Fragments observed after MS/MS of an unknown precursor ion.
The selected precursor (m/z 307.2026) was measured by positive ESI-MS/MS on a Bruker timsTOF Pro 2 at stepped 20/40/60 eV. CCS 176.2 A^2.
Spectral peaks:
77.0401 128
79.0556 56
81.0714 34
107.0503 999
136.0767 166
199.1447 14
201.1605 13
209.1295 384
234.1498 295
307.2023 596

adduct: [M+H]+
formula: C17H26N2O3
smiles: CN(C)C(=O)CN(Cc1cccc(O)c1)C1CCC(O)CC1
